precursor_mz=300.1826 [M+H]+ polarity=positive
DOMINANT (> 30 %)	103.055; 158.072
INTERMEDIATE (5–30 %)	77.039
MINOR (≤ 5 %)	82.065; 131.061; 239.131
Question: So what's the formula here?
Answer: C16H21N5O
Question: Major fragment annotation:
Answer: 158.072 C9H8N3+; 77.039 C6H5+
Question: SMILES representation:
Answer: NC(=O)CC1CCN(Cc2cnn(-c3ccccc3)n2)CC1
Question: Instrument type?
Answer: Bruker timsTOF Pro 2
Question: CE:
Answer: 40 eV
Question: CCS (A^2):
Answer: 174.3
